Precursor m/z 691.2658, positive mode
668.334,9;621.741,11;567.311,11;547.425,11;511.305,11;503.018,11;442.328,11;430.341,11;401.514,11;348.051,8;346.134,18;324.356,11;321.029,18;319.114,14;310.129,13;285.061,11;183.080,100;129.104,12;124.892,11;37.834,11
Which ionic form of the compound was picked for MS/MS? [2M+H]+. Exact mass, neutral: 345.1289. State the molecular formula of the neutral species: C18H17F2N3O2. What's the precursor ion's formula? C36H35F4N6O4+. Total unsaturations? 11. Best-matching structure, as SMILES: Cc1ccc2c(C(=O)NC(C)c3noc(C(F)F)n3)c(C)ccc2c1. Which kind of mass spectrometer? Bruker timsTOF Pro 2. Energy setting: 40 eV. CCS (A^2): 236.3.
